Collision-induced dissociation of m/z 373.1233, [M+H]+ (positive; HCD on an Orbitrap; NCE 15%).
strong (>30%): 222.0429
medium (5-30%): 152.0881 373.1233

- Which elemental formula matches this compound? C16H19ClF2N4O2
- Name: N-[(7-chloro-1-methyl-1H-1,3-benzodiazol-2-yl)methyl]-4,4-difluoro-3-(hydroxymethyl)piperidine-1-carboxamide
- 2D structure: C1CN(C(=O)NCc2nc3cccc(Cl)c3n2C)CC(CO)C1(F)F
